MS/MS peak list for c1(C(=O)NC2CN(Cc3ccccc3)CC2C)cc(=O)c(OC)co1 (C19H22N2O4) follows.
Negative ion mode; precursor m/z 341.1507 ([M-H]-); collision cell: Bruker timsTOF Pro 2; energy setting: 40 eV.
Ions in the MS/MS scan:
82.0062|39% <C4H2O2->; 110.0009|100% <C5H2O3->; 125.0241|36% <C6H5O3->
